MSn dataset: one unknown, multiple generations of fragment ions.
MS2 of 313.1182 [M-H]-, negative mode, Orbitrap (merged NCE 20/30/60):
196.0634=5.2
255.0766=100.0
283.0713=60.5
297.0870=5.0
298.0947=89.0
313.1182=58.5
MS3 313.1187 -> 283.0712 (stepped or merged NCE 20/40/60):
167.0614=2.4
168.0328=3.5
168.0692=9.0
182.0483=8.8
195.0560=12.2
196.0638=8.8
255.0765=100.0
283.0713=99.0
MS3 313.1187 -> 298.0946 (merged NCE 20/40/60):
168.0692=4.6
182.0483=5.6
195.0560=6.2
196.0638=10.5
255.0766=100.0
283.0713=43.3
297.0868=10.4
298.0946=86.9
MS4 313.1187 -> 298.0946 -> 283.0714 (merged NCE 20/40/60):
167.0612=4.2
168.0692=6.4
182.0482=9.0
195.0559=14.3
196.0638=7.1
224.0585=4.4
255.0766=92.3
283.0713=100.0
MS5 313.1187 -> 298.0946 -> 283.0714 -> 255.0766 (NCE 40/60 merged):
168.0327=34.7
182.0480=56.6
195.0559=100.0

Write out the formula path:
C17H17N2O4- -(C2H6)-> C15H11N2O4-
C17H17N2O4- -(CH3)-> C16H14N2O4- -(CH3)-> C15H11N2O4- -(CO)-> C14H11N2O3-
Assigned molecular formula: C17H18N2O4. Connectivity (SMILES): CCc1c(C(=O)OC)ncc2[nH]c3cc(OC)c(OC)cc3c12. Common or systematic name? DMCM.
